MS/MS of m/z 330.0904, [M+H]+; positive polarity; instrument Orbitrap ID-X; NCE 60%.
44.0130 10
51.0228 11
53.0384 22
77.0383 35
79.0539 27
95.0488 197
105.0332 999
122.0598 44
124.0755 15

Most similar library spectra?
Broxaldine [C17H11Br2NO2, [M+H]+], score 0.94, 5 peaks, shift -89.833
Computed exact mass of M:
329.0834
Candidate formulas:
C16H15N3O3S (-0.9 ppm), C9H21ClN5O2PS (-3.3 ppm), C9H18ClFN5O3P (+3.5 ppm), C13H16FN3O4S (-4.4 ppm), C9H17F5NO4P (+4.8 ppm); 37 CHNOPSFCl formulas within 5 ppm
Formula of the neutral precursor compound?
C16H15N3O3S
Annotate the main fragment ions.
122.0598 C7H8NO+; 105.0332 C7H5O+; 95.0488 C6H7O+; 77.0383 C6H5+
Peaks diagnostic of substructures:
105.0332 = benzoyl, 77.0383 = phenyl
Q: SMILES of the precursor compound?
COc1cccc(NC(=O)NC(=S)NC(=O)c2ccccc2)c1
